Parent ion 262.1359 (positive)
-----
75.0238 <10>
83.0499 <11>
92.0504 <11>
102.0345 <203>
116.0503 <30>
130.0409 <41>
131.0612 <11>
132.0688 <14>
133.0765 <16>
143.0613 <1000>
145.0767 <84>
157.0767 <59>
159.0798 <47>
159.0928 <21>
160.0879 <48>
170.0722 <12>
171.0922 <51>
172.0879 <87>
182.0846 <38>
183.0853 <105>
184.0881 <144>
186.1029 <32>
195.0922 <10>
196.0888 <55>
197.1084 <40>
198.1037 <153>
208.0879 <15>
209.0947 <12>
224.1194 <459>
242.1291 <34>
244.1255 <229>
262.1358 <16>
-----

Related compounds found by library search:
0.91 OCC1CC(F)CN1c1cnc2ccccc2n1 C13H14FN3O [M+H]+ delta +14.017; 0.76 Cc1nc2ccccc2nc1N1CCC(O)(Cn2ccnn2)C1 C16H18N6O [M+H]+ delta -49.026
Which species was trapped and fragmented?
[M+H]+
MONOISOTOPIC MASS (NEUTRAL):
261.1277
What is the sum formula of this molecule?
C14H16FN3O
For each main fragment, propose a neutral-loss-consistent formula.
244.1255 C14H15FN3+; 242.1291 C14H16N3O+; 186.1029 C11H12N3+; 102.0345 C4H5FNO+
Enter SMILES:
Cc1nc2ccccc2nc1N1CC(F)CC1CO
Identified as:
[(2S,4S)-4-fluoro-1-(3-methylquinoxalin-2-yl)pyrrolidin-2-yl]methanol
Which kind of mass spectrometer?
Bruker timsTOF Pro 2
Energy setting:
40 eV
Collision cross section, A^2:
155.5
